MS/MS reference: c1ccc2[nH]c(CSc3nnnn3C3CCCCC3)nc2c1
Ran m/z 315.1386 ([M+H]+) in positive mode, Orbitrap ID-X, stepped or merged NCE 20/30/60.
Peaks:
119.0601:42 131.0602:19 163.0324:100 315.1387:10
